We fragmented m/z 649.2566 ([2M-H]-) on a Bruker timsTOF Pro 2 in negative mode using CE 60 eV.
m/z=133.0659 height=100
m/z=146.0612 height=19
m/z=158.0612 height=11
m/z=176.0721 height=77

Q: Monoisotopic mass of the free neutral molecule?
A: 325.1314
Q: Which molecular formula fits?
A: C19H19NO4
Q: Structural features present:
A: carboxylic acid, amide, benzene ring
Q: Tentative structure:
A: c1ccc2c(c1)OCC(C(=O)NCC(C(=O)O)c1ccccc1)C2
Q: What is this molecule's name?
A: 3-[(3,4-dihydro-2H-1-benzopyran-3-yl)formamido]-2-phenylpropanoic acid
